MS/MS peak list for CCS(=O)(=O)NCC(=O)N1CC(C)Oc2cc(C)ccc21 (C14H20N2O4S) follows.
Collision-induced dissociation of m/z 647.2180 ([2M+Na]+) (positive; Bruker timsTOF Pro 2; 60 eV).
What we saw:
146.0620 [144] 164.1075 [1000] 183.0933 [275]
Ion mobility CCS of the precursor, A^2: 234.5
